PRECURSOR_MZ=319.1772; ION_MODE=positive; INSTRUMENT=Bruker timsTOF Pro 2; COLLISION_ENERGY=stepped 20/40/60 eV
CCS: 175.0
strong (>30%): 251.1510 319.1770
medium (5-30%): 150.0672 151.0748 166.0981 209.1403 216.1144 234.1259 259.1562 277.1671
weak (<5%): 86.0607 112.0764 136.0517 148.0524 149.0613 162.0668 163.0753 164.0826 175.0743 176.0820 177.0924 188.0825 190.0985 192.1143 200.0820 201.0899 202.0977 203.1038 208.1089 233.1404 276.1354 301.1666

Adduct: [M+H]+
Fragments: 277.1671 C14H21N4O2+; 251.1510 C12H19N4O2+; 209.1403 C10H17N4O+
Formula: C16H22N4O3
Smiles: COc1ccc(NC(=O)C2CC2)c(N2CCN(C(C)=O)CC2)n1
